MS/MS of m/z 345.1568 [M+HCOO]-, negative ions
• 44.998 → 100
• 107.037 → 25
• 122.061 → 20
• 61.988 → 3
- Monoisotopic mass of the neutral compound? 300.1586
- Formula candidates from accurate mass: C16H20N4O2 (-0.1 ppm), C12H25FO7 (+0.6 ppm), C8H24N6O4S (+2.1 ppm), C11H21ClN8 (+2.8 ppm), C10H26Cl2N6 (-3.3 ppm); 13 CHNOPSFCl formulas within 5 ppm
- Top-ranked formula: C16H20N4O2
- Ion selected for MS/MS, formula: C17H21N4O4-
- Fragment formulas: 122.061 C7H8NO-
- Give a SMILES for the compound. COc1cccc(NC(=O)NC2CCCc3nn(C)cc32)c1
- Which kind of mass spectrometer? Orbitrap ID-X
- CE: NCE 60
